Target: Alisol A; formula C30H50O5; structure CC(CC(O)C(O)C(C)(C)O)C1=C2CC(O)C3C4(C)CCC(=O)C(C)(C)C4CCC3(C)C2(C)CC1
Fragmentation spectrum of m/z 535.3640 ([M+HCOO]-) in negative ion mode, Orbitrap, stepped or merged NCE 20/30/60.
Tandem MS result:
MZ:
44.9976 73.0288 339.2677 353.2474 471.3476 489.3577 535.3641
INTENSITY:
100 2 2 2 9 5 72
ion:
- [C3H5O2-] [C24H35O-] [C24H33O2-] [C30H47O4-] [C30H49O5-] -
